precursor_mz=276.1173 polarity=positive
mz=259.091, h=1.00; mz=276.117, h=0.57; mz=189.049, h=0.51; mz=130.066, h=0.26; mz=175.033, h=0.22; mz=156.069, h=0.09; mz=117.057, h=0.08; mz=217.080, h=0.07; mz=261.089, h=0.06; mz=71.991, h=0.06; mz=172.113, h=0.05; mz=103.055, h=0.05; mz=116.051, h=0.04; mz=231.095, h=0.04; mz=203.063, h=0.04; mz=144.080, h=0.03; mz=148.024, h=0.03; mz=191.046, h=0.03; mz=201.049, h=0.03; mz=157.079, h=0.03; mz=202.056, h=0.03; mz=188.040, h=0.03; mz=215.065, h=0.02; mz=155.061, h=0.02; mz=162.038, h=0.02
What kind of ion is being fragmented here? [M+H]+. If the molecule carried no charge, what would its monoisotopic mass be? 275.1092. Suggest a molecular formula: C14H17N3OS. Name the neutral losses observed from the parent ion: H3N (ammonia) to 259.091, CH3NO (formamide (or NH3 + CO)) to 231.095. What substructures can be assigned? amide; thioether; benzene ring; imidazole. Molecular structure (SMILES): CC(C)c1ccc(-n2ccnc2SCC(N)=O)cc1. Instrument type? Bruker timsTOF Pro 2. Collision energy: stepped 20/40/60 eV. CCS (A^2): 166.3.
